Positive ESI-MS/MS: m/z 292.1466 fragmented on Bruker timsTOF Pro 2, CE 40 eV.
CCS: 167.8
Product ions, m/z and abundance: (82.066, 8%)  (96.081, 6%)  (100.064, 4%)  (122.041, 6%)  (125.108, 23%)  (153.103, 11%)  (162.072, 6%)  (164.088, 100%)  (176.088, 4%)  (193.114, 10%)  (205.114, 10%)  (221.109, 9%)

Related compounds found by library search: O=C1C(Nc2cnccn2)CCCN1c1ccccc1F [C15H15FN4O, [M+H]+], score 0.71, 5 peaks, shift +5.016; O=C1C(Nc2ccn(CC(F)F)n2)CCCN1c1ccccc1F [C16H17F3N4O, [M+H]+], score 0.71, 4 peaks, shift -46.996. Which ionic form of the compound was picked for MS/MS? [M+H]+. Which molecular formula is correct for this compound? C15H18FN3O2. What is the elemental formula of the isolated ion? C15H19FN3O2+. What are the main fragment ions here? 205.114 C12H14FN2+, 193.114 C11H14FN2+, 164.088 C10H11FN+, 153.103 C8H13N2O+, 125.108 C7H13N2+. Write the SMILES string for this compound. O=C1CN(C2CCCN(c3ccccc3F)C2=O)CCN1.
